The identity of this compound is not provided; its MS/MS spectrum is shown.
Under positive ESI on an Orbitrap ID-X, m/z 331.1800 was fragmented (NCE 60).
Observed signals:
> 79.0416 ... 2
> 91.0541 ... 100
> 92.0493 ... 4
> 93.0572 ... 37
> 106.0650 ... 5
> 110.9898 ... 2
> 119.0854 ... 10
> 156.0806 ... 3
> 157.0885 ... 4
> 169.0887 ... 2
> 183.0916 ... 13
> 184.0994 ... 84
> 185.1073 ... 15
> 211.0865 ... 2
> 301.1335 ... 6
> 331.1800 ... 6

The [M+H]+ assignment implies a neutral mass of 331.1800 - 1.0073 = 330.1727 Da.
Accurate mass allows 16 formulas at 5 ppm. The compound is C22H22N2O (-1.5 ppm, 13 rings plus double bonds).
Explaining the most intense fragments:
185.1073 C12H13N2+, loss of C10H10O
184.0994 C12H12N2+, loss of C10H11O
183.0916 C12H11N2+, loss of C10H12O
93.0572 C6H7N+, loss of C16H16NO
91.0541 C7H7+, loss of C15H16N2O; benzyl/tropylium
Fragment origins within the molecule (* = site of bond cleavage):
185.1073 *Nc1ccc(Cc2ccncc2)cc1
184.0994 *Nc1ccc(Cc2ccncc2)cc1
183.0916 *Nc1ccc(Cc2ccncc2)cc1
93.0572 *Cc1ccncc1
Formula C22H22N2O - structure CCC(C(=O)Nc1ccc(Cc2ccncc2)cc1)c1ccccc1.
